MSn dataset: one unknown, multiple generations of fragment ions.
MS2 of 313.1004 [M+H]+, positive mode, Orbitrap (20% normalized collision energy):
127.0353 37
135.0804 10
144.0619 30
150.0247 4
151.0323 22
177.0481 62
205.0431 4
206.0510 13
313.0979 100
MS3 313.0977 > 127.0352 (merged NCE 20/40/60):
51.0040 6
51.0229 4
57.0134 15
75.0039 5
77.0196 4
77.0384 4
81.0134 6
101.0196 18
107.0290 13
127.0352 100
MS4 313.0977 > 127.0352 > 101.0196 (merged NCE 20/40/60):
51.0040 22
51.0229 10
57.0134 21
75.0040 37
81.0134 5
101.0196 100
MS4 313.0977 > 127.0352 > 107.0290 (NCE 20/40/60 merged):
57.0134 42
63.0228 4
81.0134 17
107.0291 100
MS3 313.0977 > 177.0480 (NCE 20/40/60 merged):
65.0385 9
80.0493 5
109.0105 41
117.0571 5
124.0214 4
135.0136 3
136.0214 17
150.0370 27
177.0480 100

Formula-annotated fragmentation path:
C17H17N2O2S+ -(C8H8O2)-> C9H9N2S+
{"formula": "C17H16N2O2S", "smiles": "Cc1ccccc1OC(C)C(=O)Nc1nc2ccccc2s1"}
